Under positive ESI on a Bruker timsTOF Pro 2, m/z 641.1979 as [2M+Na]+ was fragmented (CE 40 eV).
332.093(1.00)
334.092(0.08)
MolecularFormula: C15H19NO4S.
